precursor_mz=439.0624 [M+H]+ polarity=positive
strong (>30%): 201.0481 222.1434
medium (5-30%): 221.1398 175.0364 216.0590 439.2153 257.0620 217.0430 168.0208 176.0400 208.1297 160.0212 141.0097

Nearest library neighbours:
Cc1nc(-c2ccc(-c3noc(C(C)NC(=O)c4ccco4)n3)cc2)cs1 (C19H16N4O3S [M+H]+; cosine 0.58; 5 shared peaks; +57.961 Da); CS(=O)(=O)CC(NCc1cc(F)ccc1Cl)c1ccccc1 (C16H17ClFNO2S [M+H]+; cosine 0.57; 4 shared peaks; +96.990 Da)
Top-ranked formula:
C21H15ClN4O3S
Which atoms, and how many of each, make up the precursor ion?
C21H16ClN4O3S+
Putative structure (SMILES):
Cc1nc(-c2ccc(-c3noc(CN4C(=O)COc5ccc(Cl)cc54)n3)cc2)cs1
Which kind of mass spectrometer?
Orbitrap ID-X
CE:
60% (normalized)
